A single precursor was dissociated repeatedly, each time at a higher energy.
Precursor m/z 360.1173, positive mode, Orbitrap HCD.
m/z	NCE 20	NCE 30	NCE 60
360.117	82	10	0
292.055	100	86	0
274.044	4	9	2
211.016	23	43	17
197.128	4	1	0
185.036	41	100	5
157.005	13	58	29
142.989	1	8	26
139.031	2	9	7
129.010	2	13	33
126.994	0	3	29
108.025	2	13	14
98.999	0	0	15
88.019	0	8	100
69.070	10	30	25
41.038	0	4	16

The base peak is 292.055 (C12H13ClF2NO3+) when the collision energy is low and 88.019 (C3H3FNO+) when it is high.
{"adduct": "[M+H]+", "fragments": "292.055 C12H13ClF2NO3+; 211.016 C10H8ClO3+; 185.036 C9H10ClO2+; 157.005 C7H6ClO2+; 142.989 C6H4ClO2+; 129.010 C6H6ClO+; 126.994 C6H4ClO+; 108.025 C3H4F2NO+", "formula": "C17H20ClF2NO3", "smiles": "O=C(c1cc(Cl)c2c(c1)OCCCO2)N(CC(F)F)CC1CCC1"}
